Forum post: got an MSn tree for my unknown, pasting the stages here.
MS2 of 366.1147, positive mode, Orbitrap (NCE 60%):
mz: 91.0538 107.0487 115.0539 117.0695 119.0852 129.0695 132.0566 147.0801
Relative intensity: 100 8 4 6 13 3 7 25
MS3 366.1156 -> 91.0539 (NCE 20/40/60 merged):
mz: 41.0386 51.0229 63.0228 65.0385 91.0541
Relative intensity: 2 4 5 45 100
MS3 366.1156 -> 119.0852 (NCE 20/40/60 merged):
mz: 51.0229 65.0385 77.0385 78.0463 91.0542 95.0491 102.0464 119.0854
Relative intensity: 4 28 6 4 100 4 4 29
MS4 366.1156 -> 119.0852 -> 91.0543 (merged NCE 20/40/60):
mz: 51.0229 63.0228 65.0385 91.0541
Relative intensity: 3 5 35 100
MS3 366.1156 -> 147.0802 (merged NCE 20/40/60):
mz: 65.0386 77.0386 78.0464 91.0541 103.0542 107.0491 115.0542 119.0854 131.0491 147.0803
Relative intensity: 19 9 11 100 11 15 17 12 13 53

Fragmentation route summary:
C21H20NO3S+ -(C14H13NO3S)-> C7H7+
C21H20NO3S+ -(C12H9NO3S)-> C9H11+ -(C2H4)-> C7H7+
C21H20NO3S+ -(C11H9NO2S)-> C10H11O+
1. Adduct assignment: [M+H-H2O]+
2. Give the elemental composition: C21H21NO4S
3. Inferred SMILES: c1(C2(C(=O)NCC(O)(c3ccsc3)c3ccco3)CC2)ccccc1OC
